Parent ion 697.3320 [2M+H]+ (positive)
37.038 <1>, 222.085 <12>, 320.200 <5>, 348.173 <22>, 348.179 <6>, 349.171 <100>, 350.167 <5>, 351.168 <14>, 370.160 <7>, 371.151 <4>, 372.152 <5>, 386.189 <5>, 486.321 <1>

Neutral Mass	348.1620
Formula	C17H24N4O2S
Instrument	Bruker timsTOF Pro 2
Collision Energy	20 eV
Ccs	257.2
